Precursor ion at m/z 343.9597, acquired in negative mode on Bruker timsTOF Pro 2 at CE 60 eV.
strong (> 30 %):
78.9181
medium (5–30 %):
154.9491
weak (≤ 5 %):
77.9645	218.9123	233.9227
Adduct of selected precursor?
[M-H]-
Formula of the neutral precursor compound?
C12H12BrNO4S
Which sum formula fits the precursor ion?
C12H11BrNO4S-
Which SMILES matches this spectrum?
O=C(O)c1ccc(S(=O)(=O)NC2CC=CC2)c(Br)c1
So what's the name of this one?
3-bromo-4-[(cyclopent-3-en-1-yl)sulfamoyl]benzoic acid
